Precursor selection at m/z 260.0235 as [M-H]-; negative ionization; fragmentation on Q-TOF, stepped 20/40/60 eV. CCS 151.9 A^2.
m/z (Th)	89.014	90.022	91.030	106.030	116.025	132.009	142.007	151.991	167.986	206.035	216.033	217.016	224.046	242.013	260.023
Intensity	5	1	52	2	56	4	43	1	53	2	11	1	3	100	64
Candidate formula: C12H8ClN3O2
Predicted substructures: amide; phenol; nitrile; benzene ring; aryl chloride
Propose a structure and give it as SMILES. c1c(C#N)c[nH]c1C(=O)Nc1ccc(Cl)cc1O
